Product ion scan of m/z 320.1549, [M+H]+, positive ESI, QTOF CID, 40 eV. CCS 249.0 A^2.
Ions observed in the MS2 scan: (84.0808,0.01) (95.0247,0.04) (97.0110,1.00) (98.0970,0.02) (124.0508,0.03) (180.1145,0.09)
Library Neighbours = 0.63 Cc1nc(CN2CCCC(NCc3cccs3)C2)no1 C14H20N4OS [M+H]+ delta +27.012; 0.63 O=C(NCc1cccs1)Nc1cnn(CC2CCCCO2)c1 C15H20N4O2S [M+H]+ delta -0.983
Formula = C15H21N5OS
Precursor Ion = C15H22N5OS+
Fragments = 97.0110 C5H5S+; 95.0247 C4H3N2O+
Name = 1-(1-{1-[(thiophen-2-yl)methyl]-1H-1,2,3-triazole-4-carbonyl}piperidin-3-yl)ethan-1-amine
Smiles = C(=O)(c1cn(Cc2cccs2)nn1)N1CCCC(C(C)N)C1
